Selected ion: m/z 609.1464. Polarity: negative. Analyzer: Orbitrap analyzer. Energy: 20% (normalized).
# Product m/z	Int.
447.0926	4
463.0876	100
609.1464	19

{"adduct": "[M-H]-", "candidate_formulas": "C27H30O16 (+0.5 ppm), C23H26ClF2N10O4P (+0.7 ppm), C23H31F5O11S (+4.8 ppm); 507 CHNOPSFCl formulas within 5 ppm", "formula": "C27H30O16", "fragments": "463.0876 C21H19O12-; 447.0926 C21H19O11-", "class": "Phenylpropanoids and polyketides > Flavonoids", "np_class": "Shikimates and Phenylpropanoids; Flavonoids; Flavonols", "smiles": "CC1OC(Oc2cc(O)c3c(=O)c(OC4OC(CO)C(O)C(O)C4O)c(-c4ccc(O)cc4)oc3c2O)C(O)C(O)C1O", "name": "Sinocrassoside C1", "main_family": "Crassulaceae"}
